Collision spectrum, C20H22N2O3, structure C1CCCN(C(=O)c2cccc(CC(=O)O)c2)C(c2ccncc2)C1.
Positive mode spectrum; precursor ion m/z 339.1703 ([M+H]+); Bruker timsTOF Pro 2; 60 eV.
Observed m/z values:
# big peaks, 30-100%
79.0546 [C6H7+] 163.0408 [C9H7O3+] 80.0499 [C5H6N+] 135.0450 [C8H7O2+] 89.0391 [C7H5+] 77.0390 [C6H5+] 107.0622 [C6H7N2+] 133.0774 [C8H9N2+] 106.0659 [C7H8N+]
# mid-size peaks, 5-30%
107.0500 [C7H7O+] 132.0812 [C9H10N+] 93.0583 [C6H7N+] 175.1240 [C11H15N2+] 147.0924 [C9H11N2+] 91.0550 [C7H7+] 118.0659 [C8H8N+]
